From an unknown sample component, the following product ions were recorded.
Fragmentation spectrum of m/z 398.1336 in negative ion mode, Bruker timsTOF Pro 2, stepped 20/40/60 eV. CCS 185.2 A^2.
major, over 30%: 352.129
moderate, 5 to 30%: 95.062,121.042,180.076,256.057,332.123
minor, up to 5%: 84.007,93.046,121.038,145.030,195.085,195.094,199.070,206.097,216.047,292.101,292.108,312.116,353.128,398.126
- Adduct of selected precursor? [M+HCOO]-
- Which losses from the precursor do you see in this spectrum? CH2O2 (formic acid from the adduct) to 352.129
- Which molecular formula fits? C17H18F3N3O2
- Deduced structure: c1(CC(=O)N2CC(O)CC2c2ccccc2C(F)(F)F)ccnn1C
